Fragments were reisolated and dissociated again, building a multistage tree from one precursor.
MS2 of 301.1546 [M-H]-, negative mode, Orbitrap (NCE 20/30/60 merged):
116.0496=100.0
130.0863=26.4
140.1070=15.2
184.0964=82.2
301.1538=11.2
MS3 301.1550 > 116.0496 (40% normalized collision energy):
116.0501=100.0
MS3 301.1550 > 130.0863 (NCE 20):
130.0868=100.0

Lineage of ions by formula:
C17H21N2O3- -(C9H15NO3)-> C8H6N-
- Write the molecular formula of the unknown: C17H22N2O3
- Based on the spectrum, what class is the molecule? Organic acids and derivatives > Carboxylic acids and derivatives > Amino acids, peptides, and analogues
- Propose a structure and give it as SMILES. CC(C)CC(NC(=O)CCn1ccc2ccccc21)C(=O)O
